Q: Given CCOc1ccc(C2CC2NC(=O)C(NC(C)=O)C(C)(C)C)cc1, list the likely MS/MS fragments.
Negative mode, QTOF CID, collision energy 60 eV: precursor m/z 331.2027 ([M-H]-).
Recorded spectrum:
abundant: 146.062
less abundant: 119.050, 144.044
low abundance: 93.035
Collision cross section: 194.8
